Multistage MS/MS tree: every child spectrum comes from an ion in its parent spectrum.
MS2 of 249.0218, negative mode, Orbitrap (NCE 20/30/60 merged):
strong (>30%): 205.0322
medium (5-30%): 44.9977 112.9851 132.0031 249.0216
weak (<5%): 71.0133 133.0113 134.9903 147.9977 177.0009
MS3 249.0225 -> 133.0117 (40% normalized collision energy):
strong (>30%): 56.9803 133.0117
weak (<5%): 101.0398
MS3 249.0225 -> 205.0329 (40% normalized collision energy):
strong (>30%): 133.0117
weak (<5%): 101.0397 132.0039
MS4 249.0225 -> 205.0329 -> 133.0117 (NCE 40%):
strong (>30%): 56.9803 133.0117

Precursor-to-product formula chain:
C12H9O4S- -(C4H4O4)-> C8H5S-
C12H9O4S- -(CO2)-> C11H9O2S- -(C3H4O2)-> C8H5S-
- What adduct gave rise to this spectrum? [M-H]-
- Which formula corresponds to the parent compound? C12H10O4S
- Suggested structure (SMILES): c1(C(=O)O)ccc2cc(C(=O)OCC)sc2c1
- Proper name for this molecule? BENZO[B]THIOPHENE-2,6-DICARBOXYLIC ACID 2-ETHYL ESTER
